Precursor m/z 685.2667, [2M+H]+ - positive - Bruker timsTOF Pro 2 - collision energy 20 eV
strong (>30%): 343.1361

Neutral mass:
342.1292
Which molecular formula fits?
C18H16F2N4O
